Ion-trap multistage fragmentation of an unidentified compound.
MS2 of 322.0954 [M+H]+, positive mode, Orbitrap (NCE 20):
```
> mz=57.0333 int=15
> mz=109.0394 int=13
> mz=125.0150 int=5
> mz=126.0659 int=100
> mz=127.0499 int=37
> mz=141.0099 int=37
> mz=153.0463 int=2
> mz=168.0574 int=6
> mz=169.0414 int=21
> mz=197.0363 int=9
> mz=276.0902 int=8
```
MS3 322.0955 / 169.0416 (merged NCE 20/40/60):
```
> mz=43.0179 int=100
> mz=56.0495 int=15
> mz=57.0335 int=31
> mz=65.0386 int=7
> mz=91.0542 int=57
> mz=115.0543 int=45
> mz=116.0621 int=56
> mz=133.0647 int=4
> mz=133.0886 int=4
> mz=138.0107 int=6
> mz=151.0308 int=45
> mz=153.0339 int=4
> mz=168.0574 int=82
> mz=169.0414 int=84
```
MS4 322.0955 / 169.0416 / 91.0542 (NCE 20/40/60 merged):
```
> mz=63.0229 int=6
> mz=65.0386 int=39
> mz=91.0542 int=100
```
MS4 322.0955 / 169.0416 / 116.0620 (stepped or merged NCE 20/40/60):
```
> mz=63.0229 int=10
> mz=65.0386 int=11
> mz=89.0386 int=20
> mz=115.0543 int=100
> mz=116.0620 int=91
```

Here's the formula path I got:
C15H17ClN3O3+, minus C6H7N3O2 gives C9H10ClO+, minus ClH2O gives C9H8+
State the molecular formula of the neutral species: C15H16ClN3O3
Please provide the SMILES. Cc1cc(C(=O)NC(CC)(C(=O)O)c2ccc(Cl)cc2)n[nH]1
